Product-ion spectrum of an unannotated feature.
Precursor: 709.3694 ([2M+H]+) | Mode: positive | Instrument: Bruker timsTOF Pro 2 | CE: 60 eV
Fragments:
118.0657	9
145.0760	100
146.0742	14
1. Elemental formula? C18H22N6O2
2. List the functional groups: amide, tertiary amine, benzene ring, pyrrolidine, imidazole
3. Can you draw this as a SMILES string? CC(=O)NC1(c2nc(C)no2)CCN(Cc2ccc3c(c2)ncn3C)C1
